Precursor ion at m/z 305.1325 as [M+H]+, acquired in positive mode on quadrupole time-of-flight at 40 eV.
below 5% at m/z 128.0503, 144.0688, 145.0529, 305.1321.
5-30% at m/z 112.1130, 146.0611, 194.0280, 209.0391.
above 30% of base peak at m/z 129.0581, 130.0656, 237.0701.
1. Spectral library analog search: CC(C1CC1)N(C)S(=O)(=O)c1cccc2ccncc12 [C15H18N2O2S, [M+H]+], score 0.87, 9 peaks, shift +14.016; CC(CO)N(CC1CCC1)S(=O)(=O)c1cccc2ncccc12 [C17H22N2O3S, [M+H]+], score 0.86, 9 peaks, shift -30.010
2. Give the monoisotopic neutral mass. 304.1245
3. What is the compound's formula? C16H20N2O2S
4. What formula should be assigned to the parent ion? C16H21N2O2S+
5. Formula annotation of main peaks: 237.0701 C11H13N2O2S+, 130.0656 C9H8N+, 129.0581 C9H7N+
6. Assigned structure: CCN(C1CCCC1)S(=O)(=O)c1cccc2ncccc12
